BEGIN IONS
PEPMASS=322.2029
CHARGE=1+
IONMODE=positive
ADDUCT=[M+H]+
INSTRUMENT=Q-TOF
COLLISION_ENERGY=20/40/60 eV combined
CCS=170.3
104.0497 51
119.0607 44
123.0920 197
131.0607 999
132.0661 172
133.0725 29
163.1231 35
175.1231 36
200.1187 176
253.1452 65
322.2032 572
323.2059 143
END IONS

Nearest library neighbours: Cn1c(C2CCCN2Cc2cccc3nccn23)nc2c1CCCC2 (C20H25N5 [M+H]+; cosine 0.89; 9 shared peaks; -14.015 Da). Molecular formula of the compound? C19H23N5. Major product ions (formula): 200.1187 C12H14N3+, 131.0607 C8H7N2+, 123.0920 C7H11N2+, 119.0607 C7H7N2+, 104.0497 C7H6N+. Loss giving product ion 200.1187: C7H10N2. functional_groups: tertiary amine, pyridine, pyrrolidine, imidazole. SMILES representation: c1cc(CN2CCCC2c2nc3c([nH]2)CCCC3)n2ccnc2c1.
